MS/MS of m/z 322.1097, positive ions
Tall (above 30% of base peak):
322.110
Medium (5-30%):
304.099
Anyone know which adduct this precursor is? [M+H]+. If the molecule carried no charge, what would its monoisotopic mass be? 321.1026. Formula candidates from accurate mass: C17H12FN5O (-0.5 ppm), C14H13F2N5O2 (-4.1 ppm), C12H21ClN3O3P (+4.7 ppm); 26 CHNOPSFCl formulas within 5 ppm. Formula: C17H12FN5O. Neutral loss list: H2O (water) to 304.099. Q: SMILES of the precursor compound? C(=O)(Nc1nc(C)n(-c2ccccc2)n1)c1ccc(C#N)cc1F. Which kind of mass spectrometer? Orbitrap ID-X. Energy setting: NCE 20.
